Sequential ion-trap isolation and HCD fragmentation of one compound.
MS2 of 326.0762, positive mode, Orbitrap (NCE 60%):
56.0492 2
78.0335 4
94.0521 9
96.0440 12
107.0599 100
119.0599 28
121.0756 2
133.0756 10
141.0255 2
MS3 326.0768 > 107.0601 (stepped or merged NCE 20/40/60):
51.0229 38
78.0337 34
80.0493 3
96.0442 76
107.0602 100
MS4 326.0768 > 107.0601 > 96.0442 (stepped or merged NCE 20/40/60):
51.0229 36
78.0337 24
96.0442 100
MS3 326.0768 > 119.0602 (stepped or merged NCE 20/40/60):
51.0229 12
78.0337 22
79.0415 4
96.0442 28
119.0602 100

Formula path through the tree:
C14H14F2N3O2S+ -(C8H7F2NO2S)-> C6H7N2+
C14H14F2N3O2S+ -(C7H7F2NO2S)-> C7H7N2+
Question: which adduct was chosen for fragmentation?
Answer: [M+H]+
Question: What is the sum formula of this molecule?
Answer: C14H13F2N3O2S
Question: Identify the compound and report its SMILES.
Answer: O=S(=O)(NC1CN(c2ccccn2)C1)c1cc(F)cc(F)c1
